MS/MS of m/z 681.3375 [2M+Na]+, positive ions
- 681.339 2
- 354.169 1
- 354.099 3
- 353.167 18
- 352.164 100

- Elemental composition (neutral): C18H23N3O3
- Identify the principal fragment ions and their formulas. 352.164 C18H23N3NaO3+
- Instrument: Bruker timsTOF Pro 2
- Collision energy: 20/40/60 eV combined
- Collision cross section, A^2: 260.6
